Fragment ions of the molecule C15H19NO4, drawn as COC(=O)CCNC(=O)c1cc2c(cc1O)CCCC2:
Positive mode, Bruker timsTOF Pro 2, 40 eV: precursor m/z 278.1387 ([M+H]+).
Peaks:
STRONG: 175.076 | MEDIUM: 119.086 91.054 | WEAK: 147.082 132.057 117.070 107.050
